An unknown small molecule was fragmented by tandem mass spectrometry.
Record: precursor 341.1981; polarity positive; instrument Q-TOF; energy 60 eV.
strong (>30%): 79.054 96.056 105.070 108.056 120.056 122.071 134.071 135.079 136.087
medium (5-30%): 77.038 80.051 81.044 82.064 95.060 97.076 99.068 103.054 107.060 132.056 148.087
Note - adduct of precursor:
[M+H]+
Formula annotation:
C19H24N4O2
Structure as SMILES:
Cc1cccc(OCC(=O)N2CCCN(c3cccnn3)CC2)c1C
